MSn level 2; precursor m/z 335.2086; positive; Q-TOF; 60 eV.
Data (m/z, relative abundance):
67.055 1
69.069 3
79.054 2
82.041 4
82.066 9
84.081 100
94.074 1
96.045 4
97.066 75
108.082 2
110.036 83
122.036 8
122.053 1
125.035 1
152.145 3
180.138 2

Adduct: [M+H]+
Formula: C17H26N4O3
Fragments: 122.036 C5H4N3O+, 110.036 C4H4N3O+, 97.066 C6H9O+, 96.045 C5H6NO+, 84.081 C5H10N+, 82.066 C5H8N+, 82.041 C3H4N3+
Diagnostic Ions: 84.081 = tetrahydropyridinium (piperidine type)
Smiles: CCOC(=O)c1ncn(C2CCN(C(=O)C3CC3CC)CC2)c1N
